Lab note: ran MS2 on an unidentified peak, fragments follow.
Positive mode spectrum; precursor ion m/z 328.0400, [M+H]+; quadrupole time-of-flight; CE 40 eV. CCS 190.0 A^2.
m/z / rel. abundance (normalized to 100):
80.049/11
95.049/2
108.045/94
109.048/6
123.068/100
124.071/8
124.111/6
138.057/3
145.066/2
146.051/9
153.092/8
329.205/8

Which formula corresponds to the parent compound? C14H14ClNO4S
Identify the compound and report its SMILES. COc1ccccc1NS(=O)(=O)c1cc(Cl)ccc1OC
